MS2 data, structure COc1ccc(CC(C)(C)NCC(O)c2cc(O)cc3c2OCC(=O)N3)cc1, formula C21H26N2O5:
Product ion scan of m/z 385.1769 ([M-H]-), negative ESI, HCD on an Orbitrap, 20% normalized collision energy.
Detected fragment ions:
high at m/z 343.1650	385.1755.
mid at m/z 175.0266.
low at m/z 176.0344.
